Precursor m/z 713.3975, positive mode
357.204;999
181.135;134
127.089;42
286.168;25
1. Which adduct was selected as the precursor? [2M+H]+
2. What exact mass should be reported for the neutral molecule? 356.1961
3. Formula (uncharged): C18H24N6O2
4. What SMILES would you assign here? CN1CCC(N2CCC(NC(=O)c3ccnc4c3ncn4C)CC2)C1=O
5. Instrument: Bruker timsTOF Pro 2
6. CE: 20/40/60 eV combined
